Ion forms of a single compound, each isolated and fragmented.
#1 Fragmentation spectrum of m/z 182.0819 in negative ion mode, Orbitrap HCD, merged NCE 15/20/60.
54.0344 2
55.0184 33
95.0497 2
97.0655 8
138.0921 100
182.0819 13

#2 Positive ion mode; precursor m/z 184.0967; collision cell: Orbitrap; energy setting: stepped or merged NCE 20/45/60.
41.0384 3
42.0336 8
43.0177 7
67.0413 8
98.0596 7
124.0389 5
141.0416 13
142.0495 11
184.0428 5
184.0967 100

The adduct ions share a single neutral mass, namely 183.0892 from 182.0819 as [M-H]-; 183.0894 from 184.0967 as [M+H]+.
- What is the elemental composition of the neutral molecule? C9H13NO3
- Exercise: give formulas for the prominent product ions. from the [M+H]+ precursor, 142.0495 C6H8NO3+, 141.0416 C6H7NO3+, 124.0389 C6H6NO2+, 98.0596 C5H8NO+, 67.0413 C4H5N+
- Tentative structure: Cc1nc(CC(C)C)oc1C(=O)O
